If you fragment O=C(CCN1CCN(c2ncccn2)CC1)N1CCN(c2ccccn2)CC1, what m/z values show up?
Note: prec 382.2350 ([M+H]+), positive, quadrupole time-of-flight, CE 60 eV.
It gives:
- (177.114) 12
- (162.091) 11
- (148.088) 100
- (146.072) 7
- (133.064) 6
- (122.072) 45
- (82.066) 9
- (79.030) 6
CCS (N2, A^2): 198.7
